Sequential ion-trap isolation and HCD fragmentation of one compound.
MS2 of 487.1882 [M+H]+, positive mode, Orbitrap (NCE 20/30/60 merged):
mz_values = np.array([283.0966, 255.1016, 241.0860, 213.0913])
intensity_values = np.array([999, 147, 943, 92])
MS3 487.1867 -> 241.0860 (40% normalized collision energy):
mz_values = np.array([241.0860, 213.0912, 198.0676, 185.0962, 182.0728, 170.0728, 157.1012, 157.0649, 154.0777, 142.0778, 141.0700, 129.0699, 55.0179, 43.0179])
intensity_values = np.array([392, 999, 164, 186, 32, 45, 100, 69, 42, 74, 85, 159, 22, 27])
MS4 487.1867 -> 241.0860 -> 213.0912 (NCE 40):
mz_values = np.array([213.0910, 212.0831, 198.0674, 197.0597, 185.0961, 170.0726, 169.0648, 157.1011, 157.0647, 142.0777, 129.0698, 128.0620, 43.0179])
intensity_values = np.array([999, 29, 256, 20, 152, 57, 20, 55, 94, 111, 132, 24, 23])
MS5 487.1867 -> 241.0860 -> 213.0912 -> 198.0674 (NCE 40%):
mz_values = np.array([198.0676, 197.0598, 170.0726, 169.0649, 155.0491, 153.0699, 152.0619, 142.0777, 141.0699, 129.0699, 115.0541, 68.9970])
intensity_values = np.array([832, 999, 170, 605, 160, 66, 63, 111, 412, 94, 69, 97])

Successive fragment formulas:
C28H27N2O6+ -(C13H14N2O3)-> C15H13O3+ -(CO)-> C14H13O2+ -(CH3)-> C13H10O2+
FORMULA: C28H26N2O6
CLASS: Phenylpropanoids and polyketides / Coumarins and derivatives
NAME: EiM07-28450
SMILES: Cc1oc2cc3oc(=O)c(CCC(=O)NC(Cc4c[nH]c5ccccc45)C(=O)O)c(C)c3cc2c1C
